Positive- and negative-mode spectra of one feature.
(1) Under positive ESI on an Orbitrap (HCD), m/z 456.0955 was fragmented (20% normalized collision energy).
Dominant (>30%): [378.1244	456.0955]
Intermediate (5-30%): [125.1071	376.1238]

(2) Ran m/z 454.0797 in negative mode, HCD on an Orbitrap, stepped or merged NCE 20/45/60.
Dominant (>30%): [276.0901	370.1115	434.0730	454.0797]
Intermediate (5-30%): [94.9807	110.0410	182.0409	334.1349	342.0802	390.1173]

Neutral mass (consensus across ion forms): 455.0882 from 456.0955 as [M+H]+; 455.0870 from 454.0797 as [M-H]-
FORMULA	C20H20ClF2N3O3S
FRAGMENTS	from the [M+H]+ precursor, 125.1071 C7H13N2+
CLASS	Benzene and substituted derivatives / Sulfanilides
SMILES	O=C(c1cc(S(=O)(=O)Nc2ccccc2F)c(F)cc1Cl)N1CCN2CCCC2C1
